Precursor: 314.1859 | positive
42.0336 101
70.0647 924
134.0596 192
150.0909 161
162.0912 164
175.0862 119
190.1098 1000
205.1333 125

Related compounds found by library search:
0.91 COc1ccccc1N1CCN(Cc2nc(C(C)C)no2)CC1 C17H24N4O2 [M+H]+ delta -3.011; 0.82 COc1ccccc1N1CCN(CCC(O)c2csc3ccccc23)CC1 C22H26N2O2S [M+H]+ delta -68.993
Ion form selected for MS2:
[M+H]+
Which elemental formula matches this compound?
C18H23N3O2
Fragment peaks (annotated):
190.1098 C11H14N2O+, 162.0912 C10H12NO+, 150.0909 C9H12NO+, 134.0596 C8H8NO+, 70.0647 C4H8N+
Resolved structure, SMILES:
COc1ccccc1N1CCN(Cc2cc(C3CC3)on2)CC1
MS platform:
Orbitrap ID-X
Collision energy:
NCE 60
